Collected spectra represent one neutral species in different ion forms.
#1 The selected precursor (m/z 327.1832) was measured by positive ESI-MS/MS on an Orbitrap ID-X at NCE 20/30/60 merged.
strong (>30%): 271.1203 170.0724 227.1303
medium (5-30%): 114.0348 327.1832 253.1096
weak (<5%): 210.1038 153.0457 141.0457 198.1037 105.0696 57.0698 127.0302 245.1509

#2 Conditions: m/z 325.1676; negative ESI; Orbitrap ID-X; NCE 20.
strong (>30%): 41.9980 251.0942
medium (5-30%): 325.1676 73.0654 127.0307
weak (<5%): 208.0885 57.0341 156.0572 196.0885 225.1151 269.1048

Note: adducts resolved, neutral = 326.1759 from 327.1832 as [M+H]+, 326.1749 from 325.1676 as [M-H]-.
What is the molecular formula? C15H23FN4O3. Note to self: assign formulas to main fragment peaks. from the [M+H]+ precursor, 271.1203 C11H16FN4O3+, 253.1096 C11H14FN4O2+, 227.1303 C10H16FN4O+, 210.1038 C10H13FN3O+, 170.0724 C7H9FN3O+. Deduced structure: C1C(CN(C)c2nc(C)c(F)c(=O)[nH]2)CN1C(=O)OC(C)(C)C.
